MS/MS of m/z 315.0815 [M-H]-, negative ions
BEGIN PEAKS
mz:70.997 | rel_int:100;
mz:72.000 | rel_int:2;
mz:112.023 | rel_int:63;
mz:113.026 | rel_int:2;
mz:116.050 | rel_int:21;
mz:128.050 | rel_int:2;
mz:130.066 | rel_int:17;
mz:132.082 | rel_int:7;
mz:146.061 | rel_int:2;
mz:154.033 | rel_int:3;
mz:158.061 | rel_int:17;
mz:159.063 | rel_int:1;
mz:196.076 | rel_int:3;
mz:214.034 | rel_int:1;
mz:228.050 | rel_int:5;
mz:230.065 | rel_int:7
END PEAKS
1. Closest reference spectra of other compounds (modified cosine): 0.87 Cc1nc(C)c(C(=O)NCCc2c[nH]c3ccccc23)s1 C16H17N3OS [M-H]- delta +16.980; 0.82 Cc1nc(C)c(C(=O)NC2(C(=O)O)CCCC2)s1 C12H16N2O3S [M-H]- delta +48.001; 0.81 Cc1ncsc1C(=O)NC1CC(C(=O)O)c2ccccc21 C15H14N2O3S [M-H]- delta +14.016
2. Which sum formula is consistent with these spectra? C16H16N2O3S
3. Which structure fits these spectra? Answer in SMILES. Cc1nc(C)c(C(=O)N2CC(CC(=O)O)c3ccccc32)s1
4. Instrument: Bruker timsTOF Pro 2
5. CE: 40 eV
6. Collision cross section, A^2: 180.9
